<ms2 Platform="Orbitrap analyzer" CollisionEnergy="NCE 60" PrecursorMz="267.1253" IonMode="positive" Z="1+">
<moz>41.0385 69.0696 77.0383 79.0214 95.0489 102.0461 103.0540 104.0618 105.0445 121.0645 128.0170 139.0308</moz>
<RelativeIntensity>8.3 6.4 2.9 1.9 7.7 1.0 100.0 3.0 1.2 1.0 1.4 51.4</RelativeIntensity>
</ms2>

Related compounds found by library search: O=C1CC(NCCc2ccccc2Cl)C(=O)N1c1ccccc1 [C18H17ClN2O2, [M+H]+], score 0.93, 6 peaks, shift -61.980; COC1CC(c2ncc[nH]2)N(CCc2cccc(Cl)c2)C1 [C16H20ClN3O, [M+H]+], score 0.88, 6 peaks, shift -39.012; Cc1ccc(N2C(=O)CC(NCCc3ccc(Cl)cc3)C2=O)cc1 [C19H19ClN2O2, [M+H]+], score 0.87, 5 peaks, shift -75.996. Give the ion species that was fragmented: [M+H]+. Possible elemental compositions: C12H15FN4O2 (+0.4 ppm), C14H19ClN2O (-2.1 ppm), C12H23FOS2 (+2.2 ppm), C11H22O5S (-2.9 ppm), C7H16ClFN8 (+3.7 ppm); 8 CHNOPSFCl formulas within 5 ppm. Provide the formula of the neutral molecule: C14H19ClN2O. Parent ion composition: C14H20ClN2O+. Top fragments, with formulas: 139.0308 C8H8Cl+, 104.0618 C8H8+, 103.0540 C8H7+, 95.0489 C6H7O+, 69.0696 C5H9+, 41.0385 C3H5+. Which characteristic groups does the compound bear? urea, benzene ring, aryl chloride. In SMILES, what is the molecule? C(CNC(=O)NCC1CCC1)c1cccc(Cl)c1.
